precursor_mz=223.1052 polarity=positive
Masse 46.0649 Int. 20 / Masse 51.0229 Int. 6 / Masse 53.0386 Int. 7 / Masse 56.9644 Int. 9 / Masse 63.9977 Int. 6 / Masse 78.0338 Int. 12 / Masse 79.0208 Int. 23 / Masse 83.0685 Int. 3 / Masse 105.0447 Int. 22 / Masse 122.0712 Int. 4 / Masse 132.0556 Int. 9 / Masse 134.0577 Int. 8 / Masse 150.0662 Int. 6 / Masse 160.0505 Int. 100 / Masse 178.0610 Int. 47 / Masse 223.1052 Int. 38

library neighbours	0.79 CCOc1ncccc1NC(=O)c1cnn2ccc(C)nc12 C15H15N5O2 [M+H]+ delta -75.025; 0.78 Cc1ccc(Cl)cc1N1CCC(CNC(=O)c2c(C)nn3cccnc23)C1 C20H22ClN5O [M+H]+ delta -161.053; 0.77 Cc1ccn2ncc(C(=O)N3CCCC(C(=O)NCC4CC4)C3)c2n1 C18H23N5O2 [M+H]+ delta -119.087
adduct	[M+Na]+
candidate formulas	C9H16N2O3 (-0.6 ppm)
formula	C9H16N2O3
fragments	134.0577 C6H9NNaO+; 78.0338 C5H4N+; 53.0386 C4H5+; 51.0229 C4H3+; 46.0649 C2H8N+
groups	carboxylic acid, urea, piperidine
smiles	CN(C)C(=O)N1CCC(C(=O)O)CC1
instrument	Orbitrap ID-X, MSn scans merged into one pseudo-MS2
collision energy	merged NCE 20/30/40/60
